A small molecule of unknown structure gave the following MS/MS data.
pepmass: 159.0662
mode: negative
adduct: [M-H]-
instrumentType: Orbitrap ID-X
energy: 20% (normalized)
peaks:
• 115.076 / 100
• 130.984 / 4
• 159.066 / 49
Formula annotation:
C7H12O4
Candidate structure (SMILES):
CC(C)(CC(=O)O)CC(=O)O
Compound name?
3,3-DIMETHYLGLUTARIC ACID
